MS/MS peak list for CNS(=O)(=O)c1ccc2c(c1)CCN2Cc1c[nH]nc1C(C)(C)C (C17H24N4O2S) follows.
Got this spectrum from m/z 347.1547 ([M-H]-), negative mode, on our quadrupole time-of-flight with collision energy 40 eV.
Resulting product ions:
INTENSE: 92.9899 [CH3NO2S-] / 181.0205 / 211.0552
MODERATE: 117.0583 [C8H7N-] / 132.0457 / 133.0529
FAINT: 116.0500 [C8H6N-] / 180.0116 [C8H6NO2S-]
